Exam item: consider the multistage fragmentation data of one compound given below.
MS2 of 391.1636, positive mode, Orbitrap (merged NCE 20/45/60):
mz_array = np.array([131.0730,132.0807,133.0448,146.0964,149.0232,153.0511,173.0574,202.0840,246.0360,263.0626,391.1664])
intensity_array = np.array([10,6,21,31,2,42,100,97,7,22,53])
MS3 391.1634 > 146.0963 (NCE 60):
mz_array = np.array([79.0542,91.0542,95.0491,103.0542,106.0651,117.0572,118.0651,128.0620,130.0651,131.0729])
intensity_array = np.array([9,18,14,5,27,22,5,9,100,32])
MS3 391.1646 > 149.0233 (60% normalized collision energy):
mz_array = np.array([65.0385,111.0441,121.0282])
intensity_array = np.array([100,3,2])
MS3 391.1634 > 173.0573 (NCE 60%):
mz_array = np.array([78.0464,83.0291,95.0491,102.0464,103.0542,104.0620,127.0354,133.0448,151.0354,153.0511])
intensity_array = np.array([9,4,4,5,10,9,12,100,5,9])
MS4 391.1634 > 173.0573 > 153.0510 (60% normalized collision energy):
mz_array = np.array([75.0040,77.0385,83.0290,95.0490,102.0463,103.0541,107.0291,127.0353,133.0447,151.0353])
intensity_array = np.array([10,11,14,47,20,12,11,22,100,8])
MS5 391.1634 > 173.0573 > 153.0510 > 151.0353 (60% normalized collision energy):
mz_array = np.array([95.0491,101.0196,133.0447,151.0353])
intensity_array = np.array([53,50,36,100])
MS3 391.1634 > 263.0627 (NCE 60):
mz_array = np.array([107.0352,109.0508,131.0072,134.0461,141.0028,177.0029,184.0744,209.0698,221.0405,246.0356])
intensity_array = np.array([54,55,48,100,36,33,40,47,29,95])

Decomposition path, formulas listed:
C21H22F3N2O2+ -(C11H10F3NO2)-> C10H12N+
C21H22F3N2O2+ -(C12H14N2O2)-> C9H8F3+ -(FH)-> C9H7F2+ -(H2)-> C9H5F2+
C21H22F3N2O2+ -(C8H13F)-> C13H9F2N2O2+
Question: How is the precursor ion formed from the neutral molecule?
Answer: [M+H]+
Question: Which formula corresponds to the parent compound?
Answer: C21H21F3N2O2
Question: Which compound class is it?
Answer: Organoheterocyclic compounds > Benzoxazines
Question: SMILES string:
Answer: O=C1Nc2ccccc2C2(CCN(CCc3ccc(C(F)(F)F)cc3)CC2)O1
